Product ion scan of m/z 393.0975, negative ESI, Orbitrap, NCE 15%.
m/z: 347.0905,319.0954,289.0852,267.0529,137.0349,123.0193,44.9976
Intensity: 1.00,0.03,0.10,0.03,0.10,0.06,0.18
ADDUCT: [M+HCOO]-
NEUTRAL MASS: 348.0989
CANDIDATE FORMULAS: C13H26ClFO3S2 (-0.8 ppm), C16H17ClN4O3 (+1.1 ppm), C14H18F6OS (+3.0 ppm), C12H10F2N10O (-4.1 ppm), C18H17FO6 (-4.7 ppm); 54 CHNOPSFCl formulas within 5 ppm
FORMULA: C16H17ClN4O3
FRAGMENTS: 347.0905 C16H16ClN4O3-; 123.0193 C5H3N2O2-
SMILES: c1cc(Cl)c(C)cc1OCC(=O)NCCNC(=O)c1cnccn1
